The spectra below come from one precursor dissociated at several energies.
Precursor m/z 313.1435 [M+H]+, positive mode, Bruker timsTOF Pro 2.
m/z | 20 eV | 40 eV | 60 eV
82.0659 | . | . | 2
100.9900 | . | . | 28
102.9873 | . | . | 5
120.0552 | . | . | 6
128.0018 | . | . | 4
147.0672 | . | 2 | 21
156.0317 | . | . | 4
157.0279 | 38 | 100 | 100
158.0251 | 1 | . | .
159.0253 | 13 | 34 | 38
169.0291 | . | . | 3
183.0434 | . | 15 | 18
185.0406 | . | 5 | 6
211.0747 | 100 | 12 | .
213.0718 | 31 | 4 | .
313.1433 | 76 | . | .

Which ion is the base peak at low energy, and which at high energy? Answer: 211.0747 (C9H12ClN4+) and 157.0279 (C5H6ClN4+), respectively.
Fragments: 211.0747 C9H12ClN4+; 183.0434 C7H8ClN4+; 157.0279 C5H6ClN4+; 147.0672 C7H7N4+
Formula: C14H21ClN4O2
Smiles: Nc1ncnc(N2CCC(OCC3CCCO3)CC2)c1Cl
